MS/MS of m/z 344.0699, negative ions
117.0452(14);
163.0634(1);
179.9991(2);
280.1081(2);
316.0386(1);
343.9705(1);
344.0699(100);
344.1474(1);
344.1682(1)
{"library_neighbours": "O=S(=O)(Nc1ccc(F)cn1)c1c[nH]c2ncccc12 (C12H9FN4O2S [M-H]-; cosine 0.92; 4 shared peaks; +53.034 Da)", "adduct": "[M-H]-", "formula": "C16H15N3O4S", "fragments": "117.0452 C7H5N2-", "smiles": "c1(S(=O)(=O)Nc2ccc(C(=O)OCC)cc2)c[nH]c2ncccc12", "instrument": "Orbitrap ID-X", "collision_energy": "NCE 20"}
